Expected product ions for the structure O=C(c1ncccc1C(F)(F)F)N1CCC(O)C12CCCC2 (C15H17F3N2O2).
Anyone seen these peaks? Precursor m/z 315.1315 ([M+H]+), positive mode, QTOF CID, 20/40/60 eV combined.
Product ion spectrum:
(77.039 13)|(79.055 74)|(81.071 4) C6H9+|(91.055 12)|(105.071 3)|(107.086 55) C8H11+|(125.097 8) C8H13O+|(126.016 9)|(144.026 3)|(146.022 100) C6H3F3N+
(171.037 4) C7H5F2N2O+|(174.017 34) C7H3F3NO+|(191.043 63) C7H6F3N2O+|(192.041 7)|(203.043 8) C8H6F3N2O+|(297.121 10) C15H16F3N2O+
